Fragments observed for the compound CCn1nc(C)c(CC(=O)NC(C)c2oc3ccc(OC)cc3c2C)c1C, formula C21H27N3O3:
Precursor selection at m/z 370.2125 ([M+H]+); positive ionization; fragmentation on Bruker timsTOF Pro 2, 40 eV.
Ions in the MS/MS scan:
109.0768:194[C6H9N2+] 137.1081:841[C8H13N2+] 165.1031:57[C9H13N2O+] 174.0687:51 182.1297:467[C9H16N3O+] 189.0920:999[C12H13O2+] 208.1455:38[C11H18N3O+] 370.2139:111[C21H28N3O3+]
